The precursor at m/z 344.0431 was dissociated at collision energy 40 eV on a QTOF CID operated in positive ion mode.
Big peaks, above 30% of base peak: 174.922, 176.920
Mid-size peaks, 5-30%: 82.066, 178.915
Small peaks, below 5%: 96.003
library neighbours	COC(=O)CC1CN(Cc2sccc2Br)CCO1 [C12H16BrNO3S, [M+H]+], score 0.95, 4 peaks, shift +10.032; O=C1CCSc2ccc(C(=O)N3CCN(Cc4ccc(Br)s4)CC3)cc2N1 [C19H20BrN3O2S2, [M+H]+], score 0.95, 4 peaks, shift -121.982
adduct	[M+H]+
formula	C13H18BrN3OS
groups	tertiary amine; urea; piperidine; thiophene; aryl bromide
smiles	O=C1NCCN1C1CCN(Cc2sccc2Br)CC1
name	1-{1-[(3-bromothiophen-2-yl)methyl]piperidin-4-yl}imidazolidin-2-one
